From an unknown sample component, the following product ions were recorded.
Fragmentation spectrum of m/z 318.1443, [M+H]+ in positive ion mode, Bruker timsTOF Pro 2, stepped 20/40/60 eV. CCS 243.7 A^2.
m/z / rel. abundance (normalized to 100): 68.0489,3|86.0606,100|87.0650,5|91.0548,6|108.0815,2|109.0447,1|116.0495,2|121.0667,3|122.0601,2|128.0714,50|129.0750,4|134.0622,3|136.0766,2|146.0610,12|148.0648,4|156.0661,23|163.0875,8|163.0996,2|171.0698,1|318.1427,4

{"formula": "C16H19N3O4", "smiles": "N1(C(C)=O)CC(O)CC1c1nc(COc2ccccc2C)no1", "name": "1-[(2R,4S)-4-hydroxy-2-{3-[(2-methylphenoxy)methyl]-1,2,4-oxadiazol-5-yl}pyrrolidin-1-yl]ethan-1-one"}
